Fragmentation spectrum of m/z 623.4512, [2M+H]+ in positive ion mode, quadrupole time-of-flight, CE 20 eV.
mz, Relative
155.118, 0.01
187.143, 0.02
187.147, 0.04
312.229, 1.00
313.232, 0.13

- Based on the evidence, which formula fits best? C16H29N3O3
- Functional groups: amide; methoxy; urea; piperazine
- Tentative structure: COC(C)(C)C(=O)N1CCN(C(=O)NC2CCCCC2)CC1
